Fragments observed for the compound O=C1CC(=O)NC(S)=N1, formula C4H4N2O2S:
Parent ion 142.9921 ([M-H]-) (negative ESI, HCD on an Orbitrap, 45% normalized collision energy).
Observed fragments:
* 41.0140 / 6
* 57.9750 / 21
* 65.0138 / 2
* 75.0015 / 100
* 142.9912 / 8
